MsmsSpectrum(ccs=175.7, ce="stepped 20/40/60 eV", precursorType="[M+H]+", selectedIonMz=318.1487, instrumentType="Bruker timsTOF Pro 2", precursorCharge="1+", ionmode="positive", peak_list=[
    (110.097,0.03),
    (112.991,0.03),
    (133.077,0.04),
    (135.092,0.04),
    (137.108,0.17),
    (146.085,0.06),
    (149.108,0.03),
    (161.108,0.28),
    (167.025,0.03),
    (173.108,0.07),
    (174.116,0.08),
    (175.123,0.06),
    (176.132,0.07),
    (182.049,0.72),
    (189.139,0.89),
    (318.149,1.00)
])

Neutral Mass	317.1407
Precursor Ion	C16H21ClN5+
Fragments	189.139 C12H17N2+; 182.049 C8H9ClN3+; 176.132 C11H16N2+; 175.123 C11H15N2+; 174.116 C11H14N2+; 173.108 C11H13N2+; 161.108 C10H13N2+; 137.108 C8H13N2+
Formula	C16H20ClN5
Rdbe	9
Groups	aniline nitrogen; pyrrolidine; imidazole; pyrimidine; aryl chloride
Smiles	Cn1c(C2CCCN2c2ncc(Cl)cn2)nc2c1CCCC2
